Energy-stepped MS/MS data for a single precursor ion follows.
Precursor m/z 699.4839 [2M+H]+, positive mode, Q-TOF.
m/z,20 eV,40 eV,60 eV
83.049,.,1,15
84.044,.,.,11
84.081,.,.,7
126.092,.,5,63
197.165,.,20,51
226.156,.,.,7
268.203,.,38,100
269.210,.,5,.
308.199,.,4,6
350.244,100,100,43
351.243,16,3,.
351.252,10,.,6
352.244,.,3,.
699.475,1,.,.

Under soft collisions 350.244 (C19H32N3O3+) leads; under hard collisions 268.203 (C14H26N3O2+) leads.
- Major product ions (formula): 350.244 C19H32N3O3+, 268.203 C14H26N3O2+, 197.165 C11H21N2O+, 126.092 C7H12NO+, 84.044 C4H6NO+, 83.049 C5H7O+
- Anyone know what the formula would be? C19H31N3O3
- Deduced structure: CC1CC1C(=O)N(C)C1CCCN(C(=O)C2CCC(=O)N2C(C)C)C1
